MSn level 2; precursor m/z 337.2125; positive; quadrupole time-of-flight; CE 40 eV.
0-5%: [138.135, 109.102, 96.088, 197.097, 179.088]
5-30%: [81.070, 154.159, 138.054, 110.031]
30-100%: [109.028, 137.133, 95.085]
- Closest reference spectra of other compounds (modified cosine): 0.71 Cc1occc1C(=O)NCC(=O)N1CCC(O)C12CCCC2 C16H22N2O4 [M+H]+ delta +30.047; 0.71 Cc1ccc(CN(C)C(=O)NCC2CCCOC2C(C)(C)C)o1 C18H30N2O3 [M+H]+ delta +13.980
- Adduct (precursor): [M+H]+
- Neutral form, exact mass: 336.2049
- State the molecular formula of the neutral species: C18H28N2O4
- Assigned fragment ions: 154.159 C10H20N+; 137.133 C10H17+; 109.028 C6H5O2+; 95.085 C7H11+; 81.070 C6H9+
- Predicted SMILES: Cc1occc1C(=O)NCC(=O)NC1(CO)CC(C)CC(C)(C)C1
- Putative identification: N-[1-(hydroxymethyl)-3,3,5-trimethylcyclohexyl]-2-[(2-methylfuran-3-yl)formamido]acetamide
